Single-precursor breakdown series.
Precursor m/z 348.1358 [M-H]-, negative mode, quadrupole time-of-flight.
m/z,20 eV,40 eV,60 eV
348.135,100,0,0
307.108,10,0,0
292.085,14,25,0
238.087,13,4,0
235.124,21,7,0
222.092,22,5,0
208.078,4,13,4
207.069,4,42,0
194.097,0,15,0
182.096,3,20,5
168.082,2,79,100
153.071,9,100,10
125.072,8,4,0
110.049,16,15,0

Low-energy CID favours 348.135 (C20H18N3O3-), whereas high-energy CID favours 168.082 (C12H10N-).
Dominant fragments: 238.087 C15H12NO2-, 208.078 C14H10NO-, 207.069 C14H9NO-, 182.096 C13H12N-, 168.082 C12H10N-, 153.071 C12H9-, 110.049 C5H6N2O-. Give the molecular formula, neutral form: C20H19N3O3. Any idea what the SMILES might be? Cc1noc(C)c1N(C)C(=O)C(=O)Nc1ccc(-c2ccccc2)cc1.
